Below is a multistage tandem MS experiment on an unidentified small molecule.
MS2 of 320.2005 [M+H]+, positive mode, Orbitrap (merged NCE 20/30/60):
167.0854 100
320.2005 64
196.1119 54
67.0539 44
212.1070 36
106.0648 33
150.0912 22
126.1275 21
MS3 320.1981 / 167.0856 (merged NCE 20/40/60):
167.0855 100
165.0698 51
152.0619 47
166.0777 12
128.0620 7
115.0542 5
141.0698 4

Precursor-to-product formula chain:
C22H26NO+, minus C9H15NO gives C13H11+
1. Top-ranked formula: C22H25NO
2. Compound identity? N-[2-(1-cyclohexen-1-yl)ethyl]-2,2-diphenylacetamide
3. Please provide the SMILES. c1cccc(C(C(=O)NCCC2=CCCCC2)c2ccccc2)c1
